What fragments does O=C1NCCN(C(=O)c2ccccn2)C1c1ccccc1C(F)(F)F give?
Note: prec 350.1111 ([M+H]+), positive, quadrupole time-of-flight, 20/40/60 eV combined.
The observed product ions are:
mass/charge = 78.0342,105.0454,106.0295,133.0463,146.0714,147.0554,148.0875,149.0717,159.0427,184.0635,185.0717,200.0691,224.0761,266.1098,290.0928,310.0992,322.1157,350.1117
rel. int. = 100,26,38,3,5,2,26,65,3,3,7,3,6,3,12,77,25,22
